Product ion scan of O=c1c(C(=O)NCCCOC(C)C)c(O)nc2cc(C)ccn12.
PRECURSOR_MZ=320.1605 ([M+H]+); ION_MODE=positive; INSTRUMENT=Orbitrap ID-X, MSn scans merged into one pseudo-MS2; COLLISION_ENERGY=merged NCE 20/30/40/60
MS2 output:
65.0385	309	C5H5+
92.0494	282
110.0599	757	C6H8NO+
118.1226	79	C6H16NO+
135.0552	999	C7H7N2O+
203.0451	913	C10H7N2O3+
221.0559	472
320.1608	387	C16H22N3O4+
